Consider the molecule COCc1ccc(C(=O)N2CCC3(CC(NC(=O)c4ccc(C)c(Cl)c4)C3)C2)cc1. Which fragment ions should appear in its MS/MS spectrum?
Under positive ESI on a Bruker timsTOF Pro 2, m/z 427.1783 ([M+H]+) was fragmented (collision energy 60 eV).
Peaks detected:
77.039 11 C6H5+
89.039 96 C7H5+
91.055 35 C7H7+
93.070 6 C7H9+
118.042 9
119.049 6 C8H7O+
121.065 9 C8H9O+
125.016 45 C7H6Cl+
146.061 7 C9H8NO+
149.060 100 C9H9O2+
153.011 58 C8H6ClO+
165.070 6
172.112 8 C12H14N+
179.086 4
180.093 7
243.058 5 C15H12ClO+
